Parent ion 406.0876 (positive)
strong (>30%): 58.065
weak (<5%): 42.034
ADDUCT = [M+H]+
FORMULA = C17H20BrN5O2
DIAGNOSTIC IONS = 58.065 = dimethyliminium
RDBE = 10
SMILES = CN(C)Cc1nc(C(C)(C)NC(=O)c2cc3ccc(Br)cc3[nH]2)no1
INSTRUMENT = Orbitrap ID-X
COLLISION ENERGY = stepped or merged NCE 20/30/60
